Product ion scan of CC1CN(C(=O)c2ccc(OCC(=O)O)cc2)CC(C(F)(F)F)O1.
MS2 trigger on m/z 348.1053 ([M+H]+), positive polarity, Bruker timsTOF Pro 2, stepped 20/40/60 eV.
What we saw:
```
93.0340,0.11 = C6H5O+
121.0290,0.70 = C7H5O2+
140.0320,0.03 = C4H5F3NO+
179.0345,1.00
348.1061,0.71 = C15H17F3NO5+
```
